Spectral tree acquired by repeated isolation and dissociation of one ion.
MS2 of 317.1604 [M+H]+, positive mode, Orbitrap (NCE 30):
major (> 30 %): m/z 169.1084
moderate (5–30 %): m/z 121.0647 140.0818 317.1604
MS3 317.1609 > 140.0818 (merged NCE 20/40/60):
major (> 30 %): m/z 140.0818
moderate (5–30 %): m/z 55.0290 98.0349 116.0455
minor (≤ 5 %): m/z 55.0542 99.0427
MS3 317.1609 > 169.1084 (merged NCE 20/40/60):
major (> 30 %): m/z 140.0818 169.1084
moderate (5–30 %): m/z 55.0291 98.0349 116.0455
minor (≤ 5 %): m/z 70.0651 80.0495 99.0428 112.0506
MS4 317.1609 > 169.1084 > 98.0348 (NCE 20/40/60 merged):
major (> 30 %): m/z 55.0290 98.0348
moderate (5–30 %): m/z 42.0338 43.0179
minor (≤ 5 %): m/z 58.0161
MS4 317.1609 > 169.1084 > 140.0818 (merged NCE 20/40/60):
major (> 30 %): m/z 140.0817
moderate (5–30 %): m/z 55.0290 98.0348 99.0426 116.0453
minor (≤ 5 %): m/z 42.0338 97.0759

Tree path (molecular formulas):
C16H21N4O3+ -(C10H11NO2)-> C6H10N3O+
C16H21N4O3+ -(C9H8O2)-> C7H13N4O+ -(C4H9N)-> C3H4N3O+
C16H21N4O3+ -(C9H8O2)-> C7H13N4O+ -(CH3N)-> C6H10N3O+
Which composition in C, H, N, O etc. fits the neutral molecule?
C16H20N4O3
Proposed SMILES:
Cc1ccc(CC(=O)N2CCCC(c3n[nH]c(=O)[nH]3)C2)cc1O
